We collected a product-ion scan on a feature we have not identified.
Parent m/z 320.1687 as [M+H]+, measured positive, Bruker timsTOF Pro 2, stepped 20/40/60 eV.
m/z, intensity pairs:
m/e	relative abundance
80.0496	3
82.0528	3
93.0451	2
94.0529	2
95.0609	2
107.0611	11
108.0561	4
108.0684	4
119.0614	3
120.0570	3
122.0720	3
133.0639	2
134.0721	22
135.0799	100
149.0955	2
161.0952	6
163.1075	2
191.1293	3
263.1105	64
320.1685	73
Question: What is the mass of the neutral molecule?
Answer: 319.1609
Question: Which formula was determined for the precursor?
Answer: C16H20F2N5+
Question: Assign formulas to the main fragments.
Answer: 263.1105 C13H13F2N4+, 161.0952 C9H11N3+, 135.0799 C7H9N3+, 134.0721 C7H8N3+, 108.0561 C5H6N3+
Question: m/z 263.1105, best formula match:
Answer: C13H13F2N4+
Question: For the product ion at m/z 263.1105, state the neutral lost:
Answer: C3H7N
Question: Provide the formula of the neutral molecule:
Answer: C16H19F2N5
Question: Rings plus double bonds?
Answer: 9
Question: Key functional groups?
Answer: tertiary amine, aniline nitrogen, benzene ring, piperazine, pyrimidine, aryl fluoride
Question: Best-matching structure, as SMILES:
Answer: c1(NCc2cnc(N3CCN(C)CC3)nc2)cc(F)ccc1F
Question: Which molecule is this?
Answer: 2,5-difluoro-N-{[2-(4-methylpiperazin-1-yl)pyrimidin-5-yl]methyl}aniline
